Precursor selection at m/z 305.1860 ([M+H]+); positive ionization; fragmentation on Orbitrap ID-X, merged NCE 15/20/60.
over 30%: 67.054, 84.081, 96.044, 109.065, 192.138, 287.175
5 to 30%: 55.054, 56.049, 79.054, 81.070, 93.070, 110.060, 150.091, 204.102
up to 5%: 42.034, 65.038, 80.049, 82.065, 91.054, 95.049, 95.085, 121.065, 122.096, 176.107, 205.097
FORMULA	C17H24N2O3
SMILES	OC(C)(CC(=O)N1CCC(Oc2ccccn2)CC1)C1CC1
